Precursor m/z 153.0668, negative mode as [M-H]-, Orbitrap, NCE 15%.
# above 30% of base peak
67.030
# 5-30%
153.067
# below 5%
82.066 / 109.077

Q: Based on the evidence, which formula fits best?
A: C7H10N2O2
Q: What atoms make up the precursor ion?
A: C7H9N2O2-
Q: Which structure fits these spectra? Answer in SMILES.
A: CC(C)n1nccc1C(=O)O
